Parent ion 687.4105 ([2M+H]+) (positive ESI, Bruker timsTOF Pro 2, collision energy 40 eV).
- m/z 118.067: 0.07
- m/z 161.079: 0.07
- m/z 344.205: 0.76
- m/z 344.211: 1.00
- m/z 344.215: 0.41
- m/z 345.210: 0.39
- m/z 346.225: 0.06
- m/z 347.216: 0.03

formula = C18H25N5O2
groups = amide, benzene ring
smiles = c1ncnn1-c1ccc(NC(=O)C(C)NC(=O)CCC(C)(C)C)cc1
